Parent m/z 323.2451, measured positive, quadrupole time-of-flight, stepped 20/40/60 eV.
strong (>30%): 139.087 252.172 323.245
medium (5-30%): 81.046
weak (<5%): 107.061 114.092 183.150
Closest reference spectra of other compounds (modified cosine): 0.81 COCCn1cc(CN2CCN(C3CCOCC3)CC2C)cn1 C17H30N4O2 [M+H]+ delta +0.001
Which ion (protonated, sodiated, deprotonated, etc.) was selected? [M+H]+
Anyone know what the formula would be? C17H30N4O2
Major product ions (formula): 252.172 C13H22N3O2+, 139.087 C7H11N2O+, 81.046 C4H5N2+
Predicted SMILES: COCCn1cc(CN2CC(OC)CC2CN2CCCC2)cn1
